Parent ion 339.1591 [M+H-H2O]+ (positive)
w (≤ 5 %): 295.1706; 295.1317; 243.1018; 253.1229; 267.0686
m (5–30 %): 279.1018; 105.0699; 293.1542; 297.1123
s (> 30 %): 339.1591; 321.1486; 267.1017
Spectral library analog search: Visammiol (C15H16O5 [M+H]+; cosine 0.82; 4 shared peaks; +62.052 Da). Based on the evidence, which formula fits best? C21H24O5. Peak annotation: 321.1486 C21H21O3+; 279.1018 C18H15O3+; 267.1017 C17H15O3+. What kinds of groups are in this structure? carboxylic acid; alcohol; methoxy; benzene ring. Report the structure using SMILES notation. COc1cc(CCc2ccccc2)c(C(=O)O)c2c1CC(C(C)(C)O)O2. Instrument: Orbitrap ID-X. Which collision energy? NCE 20.
